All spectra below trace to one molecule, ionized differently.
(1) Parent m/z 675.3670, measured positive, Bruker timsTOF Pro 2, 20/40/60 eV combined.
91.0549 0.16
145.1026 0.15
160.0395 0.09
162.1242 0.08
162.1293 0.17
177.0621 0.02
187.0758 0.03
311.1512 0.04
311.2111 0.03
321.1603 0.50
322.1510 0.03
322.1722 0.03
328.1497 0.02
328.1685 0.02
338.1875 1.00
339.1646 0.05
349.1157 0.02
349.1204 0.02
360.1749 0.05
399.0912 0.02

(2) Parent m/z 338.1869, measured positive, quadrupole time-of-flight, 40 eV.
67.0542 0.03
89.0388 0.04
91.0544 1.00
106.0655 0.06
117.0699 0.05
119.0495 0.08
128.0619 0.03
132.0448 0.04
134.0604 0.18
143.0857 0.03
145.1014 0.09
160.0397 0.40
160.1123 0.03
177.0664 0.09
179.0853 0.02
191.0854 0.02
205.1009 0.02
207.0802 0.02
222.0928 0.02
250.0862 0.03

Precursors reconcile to 337.1799 from 675.3670 as [2M+H]+; 337.1796 from 338.1869 as [M+H]+.
Question: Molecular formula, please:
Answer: C20H23N3O2
Question: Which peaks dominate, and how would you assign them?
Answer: from the [M+H]+ precursor, 177.0664 C9H9N2O2+; 160.0397 C9H6NO2+; 145.1014 C11H13+; 134.0604 C8H8NO+; 91.0544 C7H7+
Question: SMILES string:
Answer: c1ccccc1C1(CNC(=O)NCc2cccc(C(N)=O)c2)CCC1
Question: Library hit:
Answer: 3-[({[(1-phenylcyclobutyl)methyl]carbamoyl}amino)methyl]benzamide
